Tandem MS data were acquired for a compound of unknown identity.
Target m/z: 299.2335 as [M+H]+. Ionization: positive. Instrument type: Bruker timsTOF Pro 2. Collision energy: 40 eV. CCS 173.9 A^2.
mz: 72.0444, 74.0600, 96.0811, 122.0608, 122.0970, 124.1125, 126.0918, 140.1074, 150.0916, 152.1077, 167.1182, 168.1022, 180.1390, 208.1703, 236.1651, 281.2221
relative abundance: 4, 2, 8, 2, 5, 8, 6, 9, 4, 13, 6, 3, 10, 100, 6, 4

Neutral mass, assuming [M+H]+: 299.2335 - 1.0073 = 298.2262 Da.
Q: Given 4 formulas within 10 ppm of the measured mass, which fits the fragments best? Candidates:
C16H30N2O3 +1.9 ppm, 93%
C14H27FN6 -6.4 ppm, 11%
C9H27FN8O2 +7.1 ppm, 64%
Result: C16H30N2O3 explains the most MS/MS signal at +1.9 ppm, RDBE 3.
My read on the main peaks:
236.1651 C14H22NO2+, loss of C2H9NO
208.1703 C13H22NO+, loss of C3H9NO2
180.1390 C11H18NO+, loss of C5H13NO2
167.1182 C9H15N2O+, loss of C7H16O2
152.1077 C9H14NO+, loss of C7H17NO2
140.1074 C8H14NO+, loss of C8H17NO2
126.0918 C7H12NO+, loss of C9H19NO2
124.1125 C8H14N+, loss of C8H17NO3
96.0811 C6H10N+, loss of C10H21NO3
Structure: CN(C)C(=O)CC1(O)CCCN(CCOCC2CCC2)C1 (C16H30N2O3).
